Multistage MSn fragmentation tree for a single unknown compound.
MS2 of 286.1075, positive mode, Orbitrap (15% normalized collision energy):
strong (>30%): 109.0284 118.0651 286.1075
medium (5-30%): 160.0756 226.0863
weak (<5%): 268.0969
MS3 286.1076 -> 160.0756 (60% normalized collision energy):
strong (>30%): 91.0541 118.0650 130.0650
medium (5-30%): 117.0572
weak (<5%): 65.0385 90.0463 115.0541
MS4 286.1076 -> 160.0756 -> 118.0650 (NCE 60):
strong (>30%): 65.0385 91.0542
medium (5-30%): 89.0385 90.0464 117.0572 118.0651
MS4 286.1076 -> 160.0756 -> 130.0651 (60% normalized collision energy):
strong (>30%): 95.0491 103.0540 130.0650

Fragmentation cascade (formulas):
C16H16NO4+ -(C6H6O3)-> C10H10NO+ -(C2H2O)-> C8H8N+
C16H16NO4+ -(C6H6O3)-> C10H10NO+ -(CH2O)-> C9H8N+
adduct	[M+H]+
formula	C16H15NO4
smiles	Cc1ccc(C(=O)N2CC(CC(=O)O)c3ccccc32)o1
